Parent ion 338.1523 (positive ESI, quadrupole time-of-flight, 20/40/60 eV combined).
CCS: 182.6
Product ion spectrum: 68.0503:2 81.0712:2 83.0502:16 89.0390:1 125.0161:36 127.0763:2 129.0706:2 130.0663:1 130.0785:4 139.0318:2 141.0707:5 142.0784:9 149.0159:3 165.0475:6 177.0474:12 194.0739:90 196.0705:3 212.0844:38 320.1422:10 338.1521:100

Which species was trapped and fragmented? [M+H]+
Determine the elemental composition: C18H24ClNO3
Resolved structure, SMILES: O=C(CC1CCOCC1)N1CCC(O)(Cc2cccc(Cl)c2)C1
Name: 1-{3-[(3-chlorophenyl)methyl]-3-hydroxypyrrolidin-1-yl}-2-(oxan-4-yl)ethan-1-one
